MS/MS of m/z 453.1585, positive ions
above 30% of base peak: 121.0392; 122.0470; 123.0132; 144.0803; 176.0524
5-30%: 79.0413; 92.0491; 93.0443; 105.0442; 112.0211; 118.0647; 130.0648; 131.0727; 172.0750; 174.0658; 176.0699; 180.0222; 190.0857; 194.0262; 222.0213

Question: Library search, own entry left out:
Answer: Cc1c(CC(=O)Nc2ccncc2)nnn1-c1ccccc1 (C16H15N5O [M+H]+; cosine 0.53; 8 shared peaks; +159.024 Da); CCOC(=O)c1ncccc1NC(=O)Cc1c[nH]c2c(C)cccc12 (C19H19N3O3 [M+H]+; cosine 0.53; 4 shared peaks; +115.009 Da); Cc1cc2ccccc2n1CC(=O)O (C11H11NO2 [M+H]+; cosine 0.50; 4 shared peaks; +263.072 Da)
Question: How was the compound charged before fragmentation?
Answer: [M+H]+
Question: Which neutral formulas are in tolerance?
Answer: C23H24N4O4S (-1.3 ppm), C13H28ClF3N8S2 (-1.5 ppm), C22H32Cl2F2OS (-1.5 ppm), C16H29F4N2O4PS (-2.1 ppm), C17H35Cl2O7P (+3.3 ppm); 140 CHNOPSFCl formulas within 5 ppm
Question: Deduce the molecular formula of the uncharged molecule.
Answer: C23H24N4O4S
Question: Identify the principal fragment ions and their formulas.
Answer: 180.0222 C7H6N3OS+; 176.0524 C10H10NS+; 144.0803 C10H10N+; 130.0648 C9H8N+; 118.0647 C8H8N+
Question: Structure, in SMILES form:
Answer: S(c1nnc(-c2ccncc2)o1)C1CCc2ccccc2N(CC(=O)OC(C)(C)C)C1=O
Question: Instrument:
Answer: Orbitrap ID-X
Question: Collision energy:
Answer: NCE 60
